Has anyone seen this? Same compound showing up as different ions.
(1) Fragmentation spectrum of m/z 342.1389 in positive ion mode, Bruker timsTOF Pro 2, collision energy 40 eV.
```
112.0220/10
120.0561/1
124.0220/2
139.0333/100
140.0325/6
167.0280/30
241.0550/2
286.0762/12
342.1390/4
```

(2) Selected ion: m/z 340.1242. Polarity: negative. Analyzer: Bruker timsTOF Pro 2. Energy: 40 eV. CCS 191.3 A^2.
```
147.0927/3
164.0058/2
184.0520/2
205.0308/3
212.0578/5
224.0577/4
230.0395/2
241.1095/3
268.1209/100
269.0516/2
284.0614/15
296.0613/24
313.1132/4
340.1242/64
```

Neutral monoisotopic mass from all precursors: 341.1316 from 342.1389 as [M+H]+, 341.1315 from 340.1242 as [M-H]-.
1. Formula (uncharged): C17H19N5OS
2. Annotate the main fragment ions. from the [M-H]- precursor, 296.0613 C14H10N5OS-; 284.0614 C13H10N5OS-; 147.0927 C9H11N2-
3. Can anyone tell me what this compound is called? 5-(4-methyl-1,3-thiazol-2-yl)-2-{2-[1-(2-methylpropyl)-1H-pyrazol-5-yl]ethenyl}-3,4-dihydropyrimidin-4-one
4. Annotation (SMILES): Cc1csc(-c2cnc(C=Cc3ccnn3CC(C)C)[nH]c2=O)n1
